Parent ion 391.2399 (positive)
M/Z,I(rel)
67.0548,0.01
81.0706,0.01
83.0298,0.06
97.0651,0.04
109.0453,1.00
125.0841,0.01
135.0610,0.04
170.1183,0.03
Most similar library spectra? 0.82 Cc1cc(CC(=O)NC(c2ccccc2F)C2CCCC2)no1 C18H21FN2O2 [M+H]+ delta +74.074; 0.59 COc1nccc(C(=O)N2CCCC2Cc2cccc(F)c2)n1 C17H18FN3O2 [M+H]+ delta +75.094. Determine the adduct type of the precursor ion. [M+H]+. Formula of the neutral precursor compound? C22H31FN2O3. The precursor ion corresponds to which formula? C22H32FN2O3+. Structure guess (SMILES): O=C(CN1CCOC2(CCOCC2)C1)NC(c1ccc(F)cc1)C1CCCC1. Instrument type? Bruker timsTOF Pro 2. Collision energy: 60 eV. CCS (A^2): 202.0.
